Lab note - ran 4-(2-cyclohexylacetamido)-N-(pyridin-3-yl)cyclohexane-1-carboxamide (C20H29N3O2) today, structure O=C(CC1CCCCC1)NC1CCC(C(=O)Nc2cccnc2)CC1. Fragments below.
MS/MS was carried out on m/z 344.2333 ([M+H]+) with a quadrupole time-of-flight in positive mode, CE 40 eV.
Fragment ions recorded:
78.035 8 C5H4N+ / 81.071 8 C6H9+ / 83.087 13 C6H11+ / 95.061 76 C5H7N2+ / 97.102 25 C7H13+ / 121.040 49 C6H5N2O+ / 126.092 100 C7H12NO+ / 142.123 7 C8H16NO+ / 203.119 84 C12H15N2O+ / 220.145 19 C12H18N3O+
